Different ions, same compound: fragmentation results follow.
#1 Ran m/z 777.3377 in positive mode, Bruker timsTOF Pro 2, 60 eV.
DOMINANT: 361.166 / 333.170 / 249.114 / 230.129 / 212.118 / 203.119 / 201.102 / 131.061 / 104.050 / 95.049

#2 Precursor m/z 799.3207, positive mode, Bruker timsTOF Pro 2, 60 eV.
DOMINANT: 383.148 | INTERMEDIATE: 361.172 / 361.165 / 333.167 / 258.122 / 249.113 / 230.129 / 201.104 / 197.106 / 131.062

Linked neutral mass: 388.1652 from 777.3377 as [2M+H]+; 388.1657 from 799.3207 as [2M+Na]+
Q: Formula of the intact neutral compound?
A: C21H20N6O2
Q: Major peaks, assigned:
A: from the [2M+Na]+ precursor, 197.106 C13H13N2+; 131.062 C8H7N2+
Q: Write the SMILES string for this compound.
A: O=C(Cn1nnc(-c2ccccc2)n1)N1c2ccccc2NC(=O)C12CCCC2
